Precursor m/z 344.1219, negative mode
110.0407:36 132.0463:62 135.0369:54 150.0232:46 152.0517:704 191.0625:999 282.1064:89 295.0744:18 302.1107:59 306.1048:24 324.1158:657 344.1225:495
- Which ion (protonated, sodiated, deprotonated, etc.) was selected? [M-H]-
- Which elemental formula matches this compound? C18H17F2N3O2
- Which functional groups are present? amide; aniline nitrogen; benzene ring; aryl fluoride
- SMILES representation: CC(=O)Nc1ccc(F)c(C(=O)Nc2ccc(F)cc2NC2CC2)c1
- Instrument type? Bruker timsTOF Pro 2
- Energy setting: 20 eV
- CCS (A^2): 185.4
